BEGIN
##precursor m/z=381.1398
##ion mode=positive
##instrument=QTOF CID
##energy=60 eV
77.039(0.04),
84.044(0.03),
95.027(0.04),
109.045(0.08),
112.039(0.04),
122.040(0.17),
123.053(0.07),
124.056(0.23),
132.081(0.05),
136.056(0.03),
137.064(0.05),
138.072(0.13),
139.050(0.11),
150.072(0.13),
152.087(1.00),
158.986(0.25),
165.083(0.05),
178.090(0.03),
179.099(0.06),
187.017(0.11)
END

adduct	[M+H]+
fragments	158.986 C4H3N2O3S+, 152.087 C9H11FN+, 124.056 C7H7FN+
formula	C17H21FN4O3S
rdbe	9
groups	aniline nitrogen, sulfonamide, benzene ring, piperazine, pyrazole, aryl fluoride
smiles	CC1CN(S(=O)(=O)c2cnn3c2OCCC3)CCN1c1ccccc1F
